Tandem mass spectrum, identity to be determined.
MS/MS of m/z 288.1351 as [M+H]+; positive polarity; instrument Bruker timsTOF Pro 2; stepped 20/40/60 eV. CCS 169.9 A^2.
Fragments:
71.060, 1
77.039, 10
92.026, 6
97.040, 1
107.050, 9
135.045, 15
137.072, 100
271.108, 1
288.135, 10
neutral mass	287.1270
precursor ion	C15H18N3O3+
fragments	137.072 C7H9N2O+, 135.045 C8H7O2+, 107.050 C7H7O+, 92.026 C4H2N3+, 77.039 C6H5+
diagnostic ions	135.045 = methylenedioxybenzyl or methoxybenzoyl; 77.039 = phenyl
formula	C15H17N3O3
rdbe	9
groups	amide; methoxy; benzene ring; pyrazole
smiles	n1c(CNC(=O)c2cccc(OC)c2)cc2n1CCCO2
